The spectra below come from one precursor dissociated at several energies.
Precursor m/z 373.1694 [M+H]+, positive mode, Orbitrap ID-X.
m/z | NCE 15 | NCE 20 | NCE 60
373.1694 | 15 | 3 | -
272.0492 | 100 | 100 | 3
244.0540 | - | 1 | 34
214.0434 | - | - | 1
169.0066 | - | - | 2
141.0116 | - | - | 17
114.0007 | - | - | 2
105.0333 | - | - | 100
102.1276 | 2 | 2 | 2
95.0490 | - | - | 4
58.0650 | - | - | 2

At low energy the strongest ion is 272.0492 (C13H10N3O2S+), but at high energy 105.0333 (C7H5O+) outgrows it.
1. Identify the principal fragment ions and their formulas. 272.0492 C13H10N3O2S+; 244.0540 C12H10N3OS+; 105.0333 C7H5O+
2. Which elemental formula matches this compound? C19H24N4O2S
3. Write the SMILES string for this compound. CC(C)N(C(=O)CSc1ccc(NC(=O)c2ccccc2)nn1)C(C)C
